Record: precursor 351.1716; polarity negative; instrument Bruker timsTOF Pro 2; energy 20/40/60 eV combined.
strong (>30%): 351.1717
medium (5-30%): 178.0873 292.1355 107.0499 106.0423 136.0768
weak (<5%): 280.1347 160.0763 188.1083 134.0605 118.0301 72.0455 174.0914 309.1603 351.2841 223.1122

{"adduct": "[M-H]-", "formula": "C21H24N2O3", "smiles": "C(c1cccc(O)c1)N(C)C(=O)CC1c2ccccc2CCN1C(C)=O"}
